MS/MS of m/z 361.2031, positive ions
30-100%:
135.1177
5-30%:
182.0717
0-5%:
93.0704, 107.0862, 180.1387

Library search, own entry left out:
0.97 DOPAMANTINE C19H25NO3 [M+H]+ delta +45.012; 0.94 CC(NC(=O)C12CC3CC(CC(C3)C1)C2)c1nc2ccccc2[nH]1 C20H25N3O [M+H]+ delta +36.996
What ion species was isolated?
[M+H]+
Formula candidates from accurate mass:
C22H24N4O (+2.3 ppm), C14H25F5N4O (+2.7 ppm), C16H26F2N4O3 (-4.1 ppm), C16H29ClN4O3 (+8.3 ppm), C22H29FOS (+9.7 ppm); 49 CHNOPSFCl formulas within 10 ppm
What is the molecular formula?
C22H24N4O
Interpreted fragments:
182.0717 C11H8N3+, 180.1387 C11H18NO+, 135.1177 C10H15+
Which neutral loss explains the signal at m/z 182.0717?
C11H17NO
Q: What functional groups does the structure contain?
amide; nitrile; benzene ring; imidazole
Structure, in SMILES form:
[nH]1cc(-c2cccc(C#N)c2)nc1CNC(=O)C12CC3CC(CC(C3)C1)C2
Which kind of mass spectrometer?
Bruker timsTOF Pro 2
Energy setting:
40 eV
CCS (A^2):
201.1
